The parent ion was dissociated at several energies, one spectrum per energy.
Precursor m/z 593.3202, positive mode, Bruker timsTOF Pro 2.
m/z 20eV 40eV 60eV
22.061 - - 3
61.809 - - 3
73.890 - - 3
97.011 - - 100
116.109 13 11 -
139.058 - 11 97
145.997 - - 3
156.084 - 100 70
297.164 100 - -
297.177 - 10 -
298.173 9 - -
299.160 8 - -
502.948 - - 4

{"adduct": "[2M+H]+", "fragments": "156.084 C8H14NS+; 139.058 C8H11S+; 116.109 C6H14NO+; 97.011 C5H5S+", "formula": "C15H24N2O2S", "smiles": "CC(CNC(=O)NC1CCC(O)CC1)Cc1cccs1"}
